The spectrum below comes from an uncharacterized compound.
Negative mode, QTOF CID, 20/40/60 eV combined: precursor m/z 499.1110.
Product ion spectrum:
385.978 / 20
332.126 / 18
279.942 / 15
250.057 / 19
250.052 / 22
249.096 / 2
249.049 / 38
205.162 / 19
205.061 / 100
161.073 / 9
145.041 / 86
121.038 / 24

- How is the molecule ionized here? [2M-H]-
- Major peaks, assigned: 205.061 C10H9N2O3-; 161.073 C9H9N2O-; 145.041 C8H5N2O-
- Give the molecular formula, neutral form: C11H10N2O5
- In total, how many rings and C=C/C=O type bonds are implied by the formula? 8
- Canonical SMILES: O=C1CC(NC(=O)c2ccc(C(=O)O)cn2)CO1
- What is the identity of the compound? 6-{[(3S)-5-oxooxolan-3-yl]carbamoyl}pyridine-3-carboxylic acid
